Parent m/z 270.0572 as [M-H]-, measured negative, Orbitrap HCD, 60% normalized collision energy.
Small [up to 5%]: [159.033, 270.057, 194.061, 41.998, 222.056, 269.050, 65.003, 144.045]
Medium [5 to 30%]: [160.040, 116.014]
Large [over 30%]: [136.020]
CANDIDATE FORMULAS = C15H10FNO3 (0.0 ppm), C12H15Cl2N3 (+0.6 ppm), C13H12F3NS (+0.8 ppm), C8H16ClFN3O2P (-2.9 ppm), C10H10F5NO2 (+4.8 ppm); 19 CHNOPSFCl formulas within 5 ppm
FORMULA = C15H10FNO3
FRAGMENTS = 160.040 C9H6NO2-; 159.033 C9H5NO2-; 116.014 C7H2NO-
CLASS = Organoheterocyclic compounds > Azoles > Oxazoles
SMILES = C=Cc1cc(O)cc2nc(-c3ccc(O)c(F)c3)oc12
NAME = Prinaberel
